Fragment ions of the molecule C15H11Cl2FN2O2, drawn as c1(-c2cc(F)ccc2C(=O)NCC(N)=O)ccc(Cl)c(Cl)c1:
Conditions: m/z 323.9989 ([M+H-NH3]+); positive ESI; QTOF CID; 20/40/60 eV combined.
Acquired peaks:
minor, up to 5%: 168.037 [C12H5F+] | moderate, 5 to 30%: 169.045 [C12H6F+] 203.006 [C12H5ClF+] 231.000 [C13H5ClFO+] | major, over 30%: 204.014 [C12H6ClF+] 232.009 266.978 [C13H6Cl2FO+]
CCS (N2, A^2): 167.4
